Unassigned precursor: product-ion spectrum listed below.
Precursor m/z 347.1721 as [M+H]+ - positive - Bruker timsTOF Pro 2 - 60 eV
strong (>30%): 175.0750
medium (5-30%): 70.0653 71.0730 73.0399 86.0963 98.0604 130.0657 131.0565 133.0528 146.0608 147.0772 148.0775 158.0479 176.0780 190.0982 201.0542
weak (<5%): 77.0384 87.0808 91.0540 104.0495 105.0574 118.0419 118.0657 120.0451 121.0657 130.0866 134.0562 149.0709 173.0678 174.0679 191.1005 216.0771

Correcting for [M+H]+, the parent compound comes out at 347.1721 - 1.0073 = 346.1648 Da.
Note: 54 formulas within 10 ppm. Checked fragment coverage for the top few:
C10H22N10O2S +0.1 ppm, 100%
C17H22N4O4 +2.1 ppm, 100%
C11H23N8O3P +5.1 ppm, 99%
C10H19FN10O3 +6.5 ppm, 100%
Tie-break: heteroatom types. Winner C17H22N4O4 (+2.1 ppm, RDBE 9); runner-up C10H22N10O2S needs more element kinds.
Fragment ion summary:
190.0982 C10H12N3O+, loss of C7H11NO3
158.0479 C9H6N2O+, loss of C8H17N2O3
98.0604 C5H8NO+, loss of C12H15N3O3
86.0963 C5H12N+, loss of C12H11N3O4
71.0730 C4H9N+, loss of C13H14N3O4
Likely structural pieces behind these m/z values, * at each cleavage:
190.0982 *Nc1cc(-c2ccccc2OC)n[nH]1
158.0479 *Oc1ccccc1-c1cc(*)[nH]n1
71.0730 *NC(*)C(C)C
Thus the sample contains methyl N-(1-{[3-(2-methoxyphenyl)-1H-pyrazol-5-yl]carbamoyl}-2-methylpropyl)carbamate (C17H22N4O4), drawn as COC(=O)NC(C(=O)Nc1cc(-c2ccccc2OC)n[nH]1)C(C)C.
